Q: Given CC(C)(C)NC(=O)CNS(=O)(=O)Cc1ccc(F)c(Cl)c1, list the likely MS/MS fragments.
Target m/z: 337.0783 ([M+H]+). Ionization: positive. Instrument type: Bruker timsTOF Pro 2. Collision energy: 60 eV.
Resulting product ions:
dominant: m/z 143.0062 [C7H5ClF+]
intermediate: m/z 107.0297 [C7H4F+]	108.0368 [C7H5F+]	116.9908
minor: m/z 83.0294
